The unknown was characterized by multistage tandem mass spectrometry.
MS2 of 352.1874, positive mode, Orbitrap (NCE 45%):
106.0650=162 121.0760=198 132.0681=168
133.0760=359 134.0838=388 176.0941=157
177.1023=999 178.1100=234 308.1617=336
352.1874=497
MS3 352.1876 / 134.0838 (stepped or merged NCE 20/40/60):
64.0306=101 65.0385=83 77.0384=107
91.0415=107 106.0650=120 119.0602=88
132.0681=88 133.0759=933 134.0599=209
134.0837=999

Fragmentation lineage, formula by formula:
C18H22N7O+, minus C10H12N5O gives C8H10N2+
1. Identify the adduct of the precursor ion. [M+H]+
2. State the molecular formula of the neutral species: C18H21N7O
3. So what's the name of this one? 6-(4-methyl-1H-pyrazol-1-yl)-N-{[2-(morpholin-4-yl)pyridin-4-yl]methyl}pyrimidin-4-amine
4. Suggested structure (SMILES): Cc1cnn(-c2cc(NCc3ccnc(N4CCOCC4)c3)ncn2)c1
